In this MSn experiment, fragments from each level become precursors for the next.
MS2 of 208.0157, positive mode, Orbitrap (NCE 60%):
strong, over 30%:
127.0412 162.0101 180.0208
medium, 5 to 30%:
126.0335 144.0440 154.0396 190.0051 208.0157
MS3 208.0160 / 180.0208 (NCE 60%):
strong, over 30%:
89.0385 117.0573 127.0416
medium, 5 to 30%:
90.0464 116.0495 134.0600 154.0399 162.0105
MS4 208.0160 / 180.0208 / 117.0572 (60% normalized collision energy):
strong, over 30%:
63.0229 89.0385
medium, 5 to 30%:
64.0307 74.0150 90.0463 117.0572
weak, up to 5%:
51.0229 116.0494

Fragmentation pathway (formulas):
C10H7ClNO2+, minus CO gives C9H7ClNO+
Give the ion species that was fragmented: [M+H]+. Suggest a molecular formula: C10H6ClNO2. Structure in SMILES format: n1cccc2cc(Cl)cc(C(=O)O)c12.
